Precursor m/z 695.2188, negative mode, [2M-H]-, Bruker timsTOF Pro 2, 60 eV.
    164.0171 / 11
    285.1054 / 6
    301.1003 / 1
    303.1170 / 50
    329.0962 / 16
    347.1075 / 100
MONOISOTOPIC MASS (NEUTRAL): 348.1144
Formula: C17H20N2O4S
MS2 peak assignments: 303.1170 C16H19N2O2S-, 164.0171 C8H6NOS-
Rings/DBs: 9
Library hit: 3-[1-(3-oxo-3,4-dihydro-2H-1,4-benzothiazine-6-carbonyl)piperidin-2-yl]propanoic acid
Annotation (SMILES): O=C(O)CCC1CCCCN1C(=O)c1ccc2c(c1)NC(=O)CS2
